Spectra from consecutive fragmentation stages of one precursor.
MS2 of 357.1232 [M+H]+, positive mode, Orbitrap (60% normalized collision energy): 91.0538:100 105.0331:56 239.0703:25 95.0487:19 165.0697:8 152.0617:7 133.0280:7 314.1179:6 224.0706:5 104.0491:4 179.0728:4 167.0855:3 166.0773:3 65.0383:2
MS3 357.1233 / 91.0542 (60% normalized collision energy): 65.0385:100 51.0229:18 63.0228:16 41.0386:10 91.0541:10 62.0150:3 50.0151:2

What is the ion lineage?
C22H17N2O3+, minus C15H10N2O3 gives C7H7+
{"formula": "C22H16N2O3", "smiles": "O=C(OCc1ccccc1)c1cccc(-c2nnc(-c3ccccc3)o2)c1"}
